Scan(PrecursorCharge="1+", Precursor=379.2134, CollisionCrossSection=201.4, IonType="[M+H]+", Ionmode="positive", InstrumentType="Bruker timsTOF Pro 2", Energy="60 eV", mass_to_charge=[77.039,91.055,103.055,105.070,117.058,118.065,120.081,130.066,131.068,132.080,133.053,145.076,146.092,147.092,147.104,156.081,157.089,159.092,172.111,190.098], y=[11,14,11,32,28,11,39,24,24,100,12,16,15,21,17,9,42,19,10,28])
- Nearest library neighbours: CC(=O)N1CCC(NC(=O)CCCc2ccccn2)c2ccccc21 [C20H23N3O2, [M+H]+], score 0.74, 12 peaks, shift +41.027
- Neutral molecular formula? C22H26N4O2
- What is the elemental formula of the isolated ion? C22H27N4O2+
- Characteristic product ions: 91.055 = benzyl/tropylium; 77.039 = phenyl
- Library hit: 2-[2-(2,5-dimethylphenyl)-5-oxo-2,5-dihydro-1H-1,2,4-triazol-1-yl]-N-[2-methyl-6-(propan-2-yl)phenyl]acetamide
- Output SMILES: Cc1ccc(C)c(-n2cnc(=O)n2CC(=O)Nc2c(C)cccc2C(C)C)c1
